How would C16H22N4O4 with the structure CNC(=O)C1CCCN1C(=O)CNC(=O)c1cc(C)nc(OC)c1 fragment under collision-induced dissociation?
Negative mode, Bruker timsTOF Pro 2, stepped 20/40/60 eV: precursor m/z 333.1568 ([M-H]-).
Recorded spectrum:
333.1569 1.00 [C16H21N4O4-]
276.1357 0.17 [C14H18N3O3-]
205.0619 0.88 [C10H9N2O3-]
179.0825 0.29 [C9H11N2O2-]
161.0720 0.29 [C9H9N2O-]
146.0485 0.19 [C8H6N2O-]
127.0875 0.19 [C6H11N2O-]
122.0605 0.18 [C7H8NO-]
